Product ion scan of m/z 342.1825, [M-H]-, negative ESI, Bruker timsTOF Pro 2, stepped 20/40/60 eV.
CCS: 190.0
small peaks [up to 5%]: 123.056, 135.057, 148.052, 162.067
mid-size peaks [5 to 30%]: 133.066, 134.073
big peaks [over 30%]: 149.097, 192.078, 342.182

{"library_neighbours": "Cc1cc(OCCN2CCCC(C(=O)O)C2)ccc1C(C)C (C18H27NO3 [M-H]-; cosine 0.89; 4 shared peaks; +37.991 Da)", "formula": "C19H25N3O3", "smiles": "Cc1n[nH]c(=O)c(C(=O)NCCOc2cccc(C(C)(C)C)c2)c1C", "name": "N-[2-(3-tert-butylphenoxy)ethyl]-5,6-dimethyl-3-oxo-2,3-dihydropyridazine-4-carboxamide"}
